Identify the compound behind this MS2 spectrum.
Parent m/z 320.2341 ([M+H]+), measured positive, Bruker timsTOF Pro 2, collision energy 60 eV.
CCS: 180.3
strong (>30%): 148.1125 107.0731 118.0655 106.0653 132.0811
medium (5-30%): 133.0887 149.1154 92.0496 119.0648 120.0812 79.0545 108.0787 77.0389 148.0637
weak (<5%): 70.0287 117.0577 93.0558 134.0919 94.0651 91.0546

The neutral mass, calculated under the [M+H]+ assumption, is 320.2341 - 1.0073 = 319.2268 Da.
Accurate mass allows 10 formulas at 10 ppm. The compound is C18H29N3O2 (+2.7 ppm, 6 rings plus double bonds).
Breaking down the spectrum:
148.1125 C10H14N+, loss of C8H16N2O2
132.0811 C9H10N+, loss of C9H20N2O2
118.0655 C8H8N+, loss of C10H22N2O2
107.0731 C7H9N+, loss of C11H21N2O2
106.0653 C7H8N+, loss of C11H22N2O2
Output: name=2-ethyl-2-methyl-N-[2-methyl-1-(3-methylpyridin-2-yl)propyl]morpholine-4-carboxamide; formula=C18H29N3O2; smiles=c1(C)cccnc1C(NC(=O)N1CCOC(C)(CC)C1)C(C)C
